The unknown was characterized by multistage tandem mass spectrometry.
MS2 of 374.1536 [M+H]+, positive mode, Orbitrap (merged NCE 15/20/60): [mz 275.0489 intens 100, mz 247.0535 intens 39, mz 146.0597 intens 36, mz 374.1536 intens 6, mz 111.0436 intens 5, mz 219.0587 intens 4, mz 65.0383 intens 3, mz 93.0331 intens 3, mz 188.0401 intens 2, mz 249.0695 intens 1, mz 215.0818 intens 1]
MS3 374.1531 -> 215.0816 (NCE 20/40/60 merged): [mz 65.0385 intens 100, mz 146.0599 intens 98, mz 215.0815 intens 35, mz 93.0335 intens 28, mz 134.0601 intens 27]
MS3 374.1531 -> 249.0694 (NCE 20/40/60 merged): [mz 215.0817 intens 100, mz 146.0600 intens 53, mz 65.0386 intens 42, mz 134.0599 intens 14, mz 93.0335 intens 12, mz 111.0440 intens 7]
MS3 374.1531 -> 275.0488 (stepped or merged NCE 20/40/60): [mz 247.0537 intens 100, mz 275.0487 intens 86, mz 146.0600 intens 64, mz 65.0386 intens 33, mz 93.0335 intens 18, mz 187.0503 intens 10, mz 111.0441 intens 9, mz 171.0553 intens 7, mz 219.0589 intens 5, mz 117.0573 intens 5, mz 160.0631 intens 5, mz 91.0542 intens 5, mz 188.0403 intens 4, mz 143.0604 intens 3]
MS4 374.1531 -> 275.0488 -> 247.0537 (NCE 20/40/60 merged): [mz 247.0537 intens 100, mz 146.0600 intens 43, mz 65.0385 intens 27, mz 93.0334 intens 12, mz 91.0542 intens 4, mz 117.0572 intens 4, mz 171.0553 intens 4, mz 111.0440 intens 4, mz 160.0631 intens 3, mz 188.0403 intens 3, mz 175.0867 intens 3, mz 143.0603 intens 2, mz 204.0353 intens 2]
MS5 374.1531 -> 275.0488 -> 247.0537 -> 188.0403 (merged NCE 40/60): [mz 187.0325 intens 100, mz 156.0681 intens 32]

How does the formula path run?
C19H24N3O3S+ -(C7H11NO)-> C12H13N2O2S+
C19H24N3O3S+ -(C6H13N)-> C13H11N2O3S+ -(CO)-> C12H11N2O2S+ -(C2H3O2)-> C10H8N2S+
Formula	C19H23N3O3S
Smiles	C1CCCCC1NC(=O)CSc1nccn(-c2ccccc2OC)c1=O
